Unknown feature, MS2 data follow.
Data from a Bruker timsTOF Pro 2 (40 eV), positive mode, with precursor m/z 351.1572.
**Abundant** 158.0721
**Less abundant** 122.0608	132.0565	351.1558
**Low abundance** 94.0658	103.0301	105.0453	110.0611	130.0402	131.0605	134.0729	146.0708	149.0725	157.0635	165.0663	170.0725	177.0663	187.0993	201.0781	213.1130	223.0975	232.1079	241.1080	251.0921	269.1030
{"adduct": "[M+H]+", "fragments": "269.1030 C14H13N4O2+; 241.1080 C13H13N4O+; 223.0975 C13H11N4+; 158.0721 C9H8N3+; 132.0565 C7H6N3+; 122.0608 C7H8NO+; 110.0611 C6H8NO+; 94.0658 C6H8N+", "formula": "C18H18N6O2", "groups": "lactam; aniline nitrogen; nitrile; pyridine", "smiles": "c1ccnc(N2CC(N3CC(c4nc(C5CC5)no4)CC3=O)C2)c1C#N"}
